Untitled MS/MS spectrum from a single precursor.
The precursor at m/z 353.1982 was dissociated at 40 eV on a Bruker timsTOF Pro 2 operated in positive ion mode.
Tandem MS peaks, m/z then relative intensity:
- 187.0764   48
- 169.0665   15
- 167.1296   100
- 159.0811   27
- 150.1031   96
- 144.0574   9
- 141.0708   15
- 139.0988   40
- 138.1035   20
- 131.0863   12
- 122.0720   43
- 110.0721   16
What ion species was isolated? [M+H]+
Which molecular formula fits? C20H24N4O2
Suggested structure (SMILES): Cn1c(CNC(=O)C2CC23CCOc2ccccc23)nnc1C1CCC1
